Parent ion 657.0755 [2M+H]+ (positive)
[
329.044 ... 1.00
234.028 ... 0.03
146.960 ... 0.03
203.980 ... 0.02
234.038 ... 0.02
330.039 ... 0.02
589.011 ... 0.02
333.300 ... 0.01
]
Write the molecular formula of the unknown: C13H13FN2O3S2. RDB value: 8. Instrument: Bruker timsTOF Pro 2. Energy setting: 40 eV. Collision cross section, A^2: 234.9.
